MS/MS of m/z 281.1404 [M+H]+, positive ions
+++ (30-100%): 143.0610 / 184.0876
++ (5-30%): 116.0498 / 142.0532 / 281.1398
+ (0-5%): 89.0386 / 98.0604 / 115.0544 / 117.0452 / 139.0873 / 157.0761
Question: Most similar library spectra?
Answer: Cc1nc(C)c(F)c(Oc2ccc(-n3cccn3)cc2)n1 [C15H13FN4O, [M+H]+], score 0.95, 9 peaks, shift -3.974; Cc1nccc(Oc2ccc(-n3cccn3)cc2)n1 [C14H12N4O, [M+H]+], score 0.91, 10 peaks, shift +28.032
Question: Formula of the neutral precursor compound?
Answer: C16H16N4O
Question: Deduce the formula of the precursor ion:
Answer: C16H17N4O+
Question: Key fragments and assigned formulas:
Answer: 143.0610 C9H7N2+; 142.0532 C9H6N2+; 139.0873 C7H11N2O+; 117.0452 C7H5N2+
Question: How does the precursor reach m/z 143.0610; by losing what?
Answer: C7H10N2O
Question: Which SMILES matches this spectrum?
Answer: c1(-n2cccn2)ccc(Oc2cc(CC)nc(C)n2)cc1
Question: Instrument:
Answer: Bruker timsTOF Pro 2
Question: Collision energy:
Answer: 40 eV
Question: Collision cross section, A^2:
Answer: 172.6
